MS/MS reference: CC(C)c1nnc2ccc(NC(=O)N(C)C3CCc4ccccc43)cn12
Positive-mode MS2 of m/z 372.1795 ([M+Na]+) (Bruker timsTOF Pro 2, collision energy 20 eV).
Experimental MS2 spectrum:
dominant, 30-100%: m/z 225.0736
intermediate, 5-30%: m/z 285.0282, 193.1655
